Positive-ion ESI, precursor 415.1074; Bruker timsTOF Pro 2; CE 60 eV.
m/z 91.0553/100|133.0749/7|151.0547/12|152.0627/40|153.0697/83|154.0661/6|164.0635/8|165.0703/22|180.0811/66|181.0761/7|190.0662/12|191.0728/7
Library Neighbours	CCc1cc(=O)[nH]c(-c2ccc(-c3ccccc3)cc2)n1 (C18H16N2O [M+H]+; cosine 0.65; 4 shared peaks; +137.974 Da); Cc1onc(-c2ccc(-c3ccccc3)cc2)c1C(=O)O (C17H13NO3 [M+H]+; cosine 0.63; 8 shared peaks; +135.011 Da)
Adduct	[M+H]+
Candidate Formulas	C16H20Cl2F4N4 (0.0 ppm), C19H24ClFN2OS2 (-0.3 ppm), C19H18N4O5S (+0.8 ppm), C15H23FO10S (+1.3 ppm), C12H15FN10O4S (+4.5 ppm); 242 CHNOPSFCl formulas within 10 ppm
Formula	C19H18N4O5S
Smiles	CN(C)S(=O)(=O)c1ccc2c(c1)oc(=O)n2Cc1nc(Cc2ccccc2)no1
Name	3-[(3-benzyl-1,2,4-oxadiazol-5-yl)methyl]-N,N-dimethyl-2-oxo-2,3-dihydro-1,3-benzoxazole-6-sulfonamide
